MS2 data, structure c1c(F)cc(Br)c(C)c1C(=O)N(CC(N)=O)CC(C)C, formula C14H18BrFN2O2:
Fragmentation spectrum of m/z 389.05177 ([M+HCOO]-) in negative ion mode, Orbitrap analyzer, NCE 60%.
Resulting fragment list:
Product m/z: 44.99800 78.91886 98.01227 41.99832 155.08302
RA: 1000 279 69 58 24
label: - [Br-] [C3H2N2O2-] [CNO-] [C7H11N2O2-]
